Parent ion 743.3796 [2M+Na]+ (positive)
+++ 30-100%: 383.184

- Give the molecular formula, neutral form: C22H24N4O
- Which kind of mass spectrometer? Bruker timsTOF Pro 2
- Collision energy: 20 eV
- CCS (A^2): 265.6
